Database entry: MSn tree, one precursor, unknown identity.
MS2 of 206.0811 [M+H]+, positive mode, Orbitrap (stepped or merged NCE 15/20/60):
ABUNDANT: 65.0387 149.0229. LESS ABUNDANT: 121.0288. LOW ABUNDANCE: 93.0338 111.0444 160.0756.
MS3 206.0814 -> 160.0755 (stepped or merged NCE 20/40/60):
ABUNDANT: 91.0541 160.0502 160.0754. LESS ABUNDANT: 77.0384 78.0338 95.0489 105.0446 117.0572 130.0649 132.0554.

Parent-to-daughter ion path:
C11H12NO3+ -(CH2O2)-> C10H10NO+
Formula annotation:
C11H11NO3
What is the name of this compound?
3-(cyclopropylcarbamoyl)benzoic acid
SMILES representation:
O=C(O)c1cccc(C(=O)NC2CC2)c1
